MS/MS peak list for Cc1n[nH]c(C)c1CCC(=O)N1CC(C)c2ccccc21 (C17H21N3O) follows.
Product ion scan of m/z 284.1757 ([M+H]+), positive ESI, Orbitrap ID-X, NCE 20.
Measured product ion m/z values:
| peak | mz | Height |
| :-: | :-: | :-: |
| 1 | 284.1758 | 100 |
| 2 | 151.0865 | 88 |
| 3 | 109.0760 | 68 |
| 4 | 134.0964 | 41 |
